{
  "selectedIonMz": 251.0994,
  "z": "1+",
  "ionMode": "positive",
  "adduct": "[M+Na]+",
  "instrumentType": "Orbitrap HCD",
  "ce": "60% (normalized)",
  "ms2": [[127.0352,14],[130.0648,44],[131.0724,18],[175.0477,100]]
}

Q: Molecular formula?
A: C10H16N2O4
Q: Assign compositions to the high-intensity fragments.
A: 175.0477 C7H8N2NaO2+
Q: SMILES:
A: CC(=O)N1CCN(C(=O)CCC(=O)O)CC1
